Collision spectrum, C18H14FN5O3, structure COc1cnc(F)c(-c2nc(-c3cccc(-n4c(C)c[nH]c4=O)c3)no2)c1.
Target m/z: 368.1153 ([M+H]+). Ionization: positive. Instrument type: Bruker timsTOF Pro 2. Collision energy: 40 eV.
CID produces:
83.0175[0.03] [C4H2FN+]
96.0250[0.03] [C5H3FN+]
100.0202[0.06]
111.0121[0.14]
124.0399[0.04]
126.0356[0.94] [C6H5FNO+]
154.0305[1.00]
Ion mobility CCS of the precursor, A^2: 193.7
